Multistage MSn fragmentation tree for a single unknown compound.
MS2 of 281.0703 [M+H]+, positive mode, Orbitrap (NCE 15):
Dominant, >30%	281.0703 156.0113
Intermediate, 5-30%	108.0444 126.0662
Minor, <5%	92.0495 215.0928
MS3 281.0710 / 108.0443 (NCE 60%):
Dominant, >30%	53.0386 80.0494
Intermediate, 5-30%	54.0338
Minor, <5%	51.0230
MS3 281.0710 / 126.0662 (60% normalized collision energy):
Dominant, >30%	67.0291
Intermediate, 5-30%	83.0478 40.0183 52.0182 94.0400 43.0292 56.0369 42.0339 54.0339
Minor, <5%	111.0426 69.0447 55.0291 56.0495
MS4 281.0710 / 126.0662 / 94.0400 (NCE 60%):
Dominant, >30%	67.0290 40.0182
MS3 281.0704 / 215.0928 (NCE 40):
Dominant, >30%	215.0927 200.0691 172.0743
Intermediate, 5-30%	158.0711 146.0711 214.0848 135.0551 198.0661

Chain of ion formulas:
C11H13N4O3S+, minus C6H5NO2S gives C5H8N3O+, minus CH4O gives C4H4N3+
Determine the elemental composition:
C11H12N4O3S
SMILES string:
c1cnc(NS(=O)(=O)c2ccc(N)cc2)c(OC)n1
Assigned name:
Sulfalene
